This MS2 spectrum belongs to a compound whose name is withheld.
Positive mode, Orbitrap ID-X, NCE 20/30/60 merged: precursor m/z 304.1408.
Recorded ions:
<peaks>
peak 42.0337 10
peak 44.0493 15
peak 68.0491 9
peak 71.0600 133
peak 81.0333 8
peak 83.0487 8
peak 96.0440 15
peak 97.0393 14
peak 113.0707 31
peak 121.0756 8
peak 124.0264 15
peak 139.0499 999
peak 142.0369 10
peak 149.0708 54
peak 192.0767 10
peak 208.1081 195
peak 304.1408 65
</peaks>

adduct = [M+H]+
neutral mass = 303.1331
precursor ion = C14H18N5O3+
fragments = 208.1081 C10H14N3O2+, 149.0708 C8H9N2O+, 139.0499 C6H7N2O2+, 113.0707 C5H9N2O+, 71.0600 C3H7N2+
formula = C14H17N5O3
rdbe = 9
groups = amide, methoxy, pyrrolidine, pyrazole
smiles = COc1nn(C)cc1C(=O)N1CCC(Oc2cccnn2)C1
